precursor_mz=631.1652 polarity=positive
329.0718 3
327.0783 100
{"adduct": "[2M+Na]+", "formula": "C15H16N2O3S", "rdbe": "9", "instrument": "Bruker timsTOF Pro 2", "collision_energy": "20 eV", "ccs": "241.3"}
